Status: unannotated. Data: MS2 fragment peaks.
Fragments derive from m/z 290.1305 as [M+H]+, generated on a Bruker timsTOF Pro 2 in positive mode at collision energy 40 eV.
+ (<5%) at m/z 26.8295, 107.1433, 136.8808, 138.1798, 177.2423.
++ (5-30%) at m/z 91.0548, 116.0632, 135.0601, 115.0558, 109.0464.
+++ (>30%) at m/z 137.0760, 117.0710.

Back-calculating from [M+H]+, 290.1305 - 1.0073 yields a neutral mass of 289.1232 Da.
Candidates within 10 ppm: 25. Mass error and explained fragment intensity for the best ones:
C15H16FN3O2 +2.0 ppm, 96%
C12H17F2N3O3 -2.0 ppm, 96%
C13H21FNO3P -3.8 ppm, 96%
C8H13F2N9O +7.3 ppm, 96%
C12H20FN3O2S -9.7 ppm, 96%
Coverage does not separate C15H16FN3O2 from C12H17F2N3O3; the formula is C15H16FN3O2 (+2.0 ppm, RDBE 9).
Identify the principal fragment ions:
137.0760 C9H10F+, loss of C6H7N3O2
135.0601 C9H8F+, loss of C6H9N3O2
109.0464 C7H6F+, loss of C8H11N3O2; fluorobenzyl
91.0548 C7H7+, loss of C8H10FN3O2; benzyl/tropylium
Hit: 3-cyclopropyl-N-[(1S)-1-(4-fluoro-2-methylphenyl)ethyl]-1,2,4-oxadiazole-5-carboxamide, C15H16FN3O2, Cc1cc(F)ccc1C(C)NC(=O)c1nc(C2CC2)no1
